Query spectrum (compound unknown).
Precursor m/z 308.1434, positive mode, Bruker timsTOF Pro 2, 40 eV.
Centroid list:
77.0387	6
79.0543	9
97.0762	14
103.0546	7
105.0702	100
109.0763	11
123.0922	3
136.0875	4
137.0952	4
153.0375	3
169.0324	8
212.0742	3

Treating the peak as [M+H]+ leaves a neutral of 308.1434 - 1.0073 = 307.1361 Da.
Taking C15H21N3O2S from the 30 candidates at 10 ppm (+2.2 ppm error, RDBE 7).
Fragment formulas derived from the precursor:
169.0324 C8H9O2S+, loss of C7H13N3
136.0875 C7H10N3+, loss of C8H12O2S
109.0763 C6H9N2+, loss of C9H13NO2S
105.0702 C8H9+, loss of C7H13N3O2S
103.0546 C8H7+, loss of C7H15N3O2S
97.0762 C5H9N2+, loss of C10H13NO2S
77.0387 C6H5+, loss of C9H17N3O2S; phenyl
Substructures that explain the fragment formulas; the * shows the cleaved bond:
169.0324 *S(=O)(=O)c1ccc(C)c(C)c1
136.0875 *NCCn1nc(C)cc1C
109.0763 *Cn1nc(C)cc1C
105.0702 *c1ccc(C)c(C)c1
Assigned: N-[2-(3,5-dimethyl-1H-pyrazol-1-yl)ethyl]-3,4-dimethylbenzene-1-sulfonamide / C15H21N3O2S / Cc1cc(C)n(CCNS(=O)(=O)c2ccc(C)c(C)c2)n1
